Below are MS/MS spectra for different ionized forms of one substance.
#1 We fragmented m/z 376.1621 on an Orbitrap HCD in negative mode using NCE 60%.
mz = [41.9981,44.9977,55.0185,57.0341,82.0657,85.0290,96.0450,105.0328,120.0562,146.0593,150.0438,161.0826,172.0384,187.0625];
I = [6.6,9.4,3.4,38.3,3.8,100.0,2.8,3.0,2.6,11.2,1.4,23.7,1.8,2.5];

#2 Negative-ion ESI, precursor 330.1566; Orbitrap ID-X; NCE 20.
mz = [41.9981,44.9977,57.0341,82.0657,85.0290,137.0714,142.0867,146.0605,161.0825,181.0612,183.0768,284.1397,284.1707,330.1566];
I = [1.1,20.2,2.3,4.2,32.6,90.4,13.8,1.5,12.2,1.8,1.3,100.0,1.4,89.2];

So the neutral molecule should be 331.1639 from 376.1621 as [M+HCOO]-, 331.1639 from 330.1566 as [M-H]-.
What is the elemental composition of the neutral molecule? C16H21N5O3. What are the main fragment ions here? from the [M-H]- precursor, 161.0825 C8H9N4-; 142.0867 C7H12NO2-; 137.0714 C7H9N2O-; 85.0290 C4H5O2-; 82.0657 C5H8N-. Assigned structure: Cc1nn(C)c2ncc(NC(=O)N3CCOC4(CCOC4)C3)cc12.
